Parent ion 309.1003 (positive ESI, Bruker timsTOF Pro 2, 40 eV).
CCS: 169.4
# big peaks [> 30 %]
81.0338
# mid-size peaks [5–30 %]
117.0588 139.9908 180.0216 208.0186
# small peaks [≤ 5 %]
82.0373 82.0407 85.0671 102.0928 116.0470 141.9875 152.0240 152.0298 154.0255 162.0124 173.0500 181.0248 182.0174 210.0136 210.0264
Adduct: [M+H]+
Formula: C15H17ClN2O3
Precursor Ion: C15H18ClN2O3+
Fragments: 208.0186 C10H7ClNO2+, 180.0216 C9H7ClNO+, 139.9908 C6H3ClNO+, 117.0588 C8H7N+, 102.0928 C5H12NO+, 81.0338 C5H5O+
Smiles: O=C(c1cc(Cl)c[nH]1)N(Cc1ccco1)CC1CCCO1
